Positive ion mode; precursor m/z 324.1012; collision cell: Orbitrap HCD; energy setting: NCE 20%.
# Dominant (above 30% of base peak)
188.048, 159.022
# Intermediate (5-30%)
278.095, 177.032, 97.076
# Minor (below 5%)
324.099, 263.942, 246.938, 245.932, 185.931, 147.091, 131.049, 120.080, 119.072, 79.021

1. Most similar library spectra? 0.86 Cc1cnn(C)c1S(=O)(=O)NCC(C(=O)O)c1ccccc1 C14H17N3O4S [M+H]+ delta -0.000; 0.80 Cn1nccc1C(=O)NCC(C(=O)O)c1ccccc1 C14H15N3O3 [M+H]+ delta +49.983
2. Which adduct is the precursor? [M+H]+
3. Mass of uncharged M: 323.0940
4. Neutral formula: C14H17N3O4S
5. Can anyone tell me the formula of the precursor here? C14H18N3O4S+
6. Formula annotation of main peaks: 278.095 C13H16N3O2S+; 188.048 C6H10N3O2S+; 159.022 C5H7N2O2S+; 97.076 C5H9N2+
7. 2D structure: Cc1c(S(=O)(=O)NCC(C(=O)O)c2ccccc2)cnn1C
